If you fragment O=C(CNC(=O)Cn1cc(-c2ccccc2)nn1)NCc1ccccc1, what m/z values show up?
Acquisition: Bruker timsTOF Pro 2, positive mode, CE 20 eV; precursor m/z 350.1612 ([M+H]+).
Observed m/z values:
91.0550 [100] C7H7+; 108.0814 [10] C7H10N+; 132.0813 [4] C9H10N+; 148.0764 [40] C9H10NO+; 158.0609 [5]; 159.0923 [13] C10H11N2+;
187.0870 [28] C11H11N2O+; 205.0978 [28] C11H13N2O2+; 215.0845 [16]; 220.1128 [4]; 322.1562 [8]; 350.1620 [22] C19H20N5O2+
